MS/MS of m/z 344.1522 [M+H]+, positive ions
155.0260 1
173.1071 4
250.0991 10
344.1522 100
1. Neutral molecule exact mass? 343.1451
2. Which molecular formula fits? C19H22ClN3O
3. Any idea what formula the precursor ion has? C19H23ClN3O+
4. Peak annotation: 250.0991 C14H17ClNO+; 173.1071 C11H13N2+
5. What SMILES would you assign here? COc1cccc(CN2CCC3CN(c4ccccn4)CC32)c1Cl
6. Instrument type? Orbitrap ID-X
7. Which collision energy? NCE 20
